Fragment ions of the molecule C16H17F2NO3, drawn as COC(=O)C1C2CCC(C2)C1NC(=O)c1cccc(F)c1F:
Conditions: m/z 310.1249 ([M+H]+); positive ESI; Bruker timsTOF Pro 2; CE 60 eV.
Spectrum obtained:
strong (>30%): 93.0338 [C6H5O+]
medium (5-30%): 121.0626 113.0210 [C6H3F2+] 141.0161 [C7H3F2O+] 141.0128 77.0393 93.0698 [C7H9+]
weak (<5%): 91.0514 141.0198 91.0561 65.0386 [C5H5+]
Ion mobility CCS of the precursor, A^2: 164.7
